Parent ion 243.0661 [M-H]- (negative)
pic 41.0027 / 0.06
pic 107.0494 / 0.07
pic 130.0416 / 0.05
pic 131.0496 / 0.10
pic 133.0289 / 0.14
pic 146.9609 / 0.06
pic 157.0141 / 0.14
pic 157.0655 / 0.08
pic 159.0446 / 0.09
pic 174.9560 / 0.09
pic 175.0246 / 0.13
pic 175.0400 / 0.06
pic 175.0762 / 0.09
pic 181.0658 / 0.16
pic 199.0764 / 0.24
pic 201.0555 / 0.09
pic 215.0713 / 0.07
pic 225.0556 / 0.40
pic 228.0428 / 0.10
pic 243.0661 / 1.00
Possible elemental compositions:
C12H14F2OS (+0.1 ppm), C14H12O4 (-0.7 ppm), C8H13N4O3P (+3.5 ppm), C7H12N6O2S (-3.6 ppm), C8H18Cl2N2O2 (-4.7 ppm); 12 CHNOPSFCl formulas within 5 ppm
What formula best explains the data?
C14H12O4
Fragment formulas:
225.0556 C14H9O3-, 199.0764 C13H11O2-, 181.0658 C13H9O-
Anyone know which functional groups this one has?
phenol; benzene ring
Enter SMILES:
Oc1cc(O)cc(C=Cc2c(O)cccc2O)c1
Common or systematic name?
Gnetol
Name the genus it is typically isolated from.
Gnetum
Instrument:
Orbitrap ID-X
Energy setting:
merged NCE 20/30/60
